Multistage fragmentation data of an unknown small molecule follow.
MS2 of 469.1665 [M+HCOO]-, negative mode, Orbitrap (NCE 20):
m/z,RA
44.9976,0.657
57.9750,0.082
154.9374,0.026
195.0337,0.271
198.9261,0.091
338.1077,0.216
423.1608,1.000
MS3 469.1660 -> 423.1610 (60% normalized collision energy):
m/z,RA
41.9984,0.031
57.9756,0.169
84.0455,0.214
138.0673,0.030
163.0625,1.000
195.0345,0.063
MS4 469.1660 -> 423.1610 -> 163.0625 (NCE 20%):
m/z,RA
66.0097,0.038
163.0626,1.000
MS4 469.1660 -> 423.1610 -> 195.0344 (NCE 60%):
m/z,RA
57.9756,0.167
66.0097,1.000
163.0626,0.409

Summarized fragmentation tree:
C22H25N6O4S- -(CH2O2)-> C21H23N6O2S- -(C14H16N2O)-> C7H7N4OS-
Formula: C21H24N6O2S
Smiles: C(CNC(=O)C1CCCN1c1nnc(N2CCCC2=O)s1)c1c[nH]c2ccccc12
